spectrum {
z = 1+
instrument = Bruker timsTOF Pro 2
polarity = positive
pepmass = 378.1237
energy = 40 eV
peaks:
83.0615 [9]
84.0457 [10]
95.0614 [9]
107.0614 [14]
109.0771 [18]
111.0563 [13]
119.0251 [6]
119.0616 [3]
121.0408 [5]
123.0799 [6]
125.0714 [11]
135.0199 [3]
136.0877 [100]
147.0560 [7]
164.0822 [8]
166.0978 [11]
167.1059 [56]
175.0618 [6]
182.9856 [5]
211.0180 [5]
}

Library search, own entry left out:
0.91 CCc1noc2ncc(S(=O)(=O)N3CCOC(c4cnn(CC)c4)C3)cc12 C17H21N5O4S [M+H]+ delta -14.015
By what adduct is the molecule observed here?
[M+H]+
Uncharged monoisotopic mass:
377.1158
Formulas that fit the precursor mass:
C16H19N5O4S (+1.7 ppm), C12H27NO8S2 (-3.7 ppm), C12H19N5O9 (-4.9 ppm), C16H24FNO4S2 (+8.9 ppm); 118 CHNOPSFCl formulas within 10 ppm
Assigned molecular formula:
C16H19N5O4S
Notes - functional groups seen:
sulfonamide; pyridine; morpholine; pyrazole
Report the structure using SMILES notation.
CCc1noc2ncc(S(=O)(=O)N3CCOC(c4cnn(C)c4)C3)cc12
Exam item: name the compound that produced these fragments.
4-({3-ethyl-[1,2]oxazolo[5,4-b]pyridin-5-yl}sulfonyl)-2-(1-methyl-1H-pyrazol-4-yl)morpholine
